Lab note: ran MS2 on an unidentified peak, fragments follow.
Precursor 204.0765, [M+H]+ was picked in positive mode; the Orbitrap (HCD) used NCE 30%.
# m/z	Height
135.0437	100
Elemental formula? C10H9N3O2. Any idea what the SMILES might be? O=C(O)c1cccc(Cn2cncn2)c1.
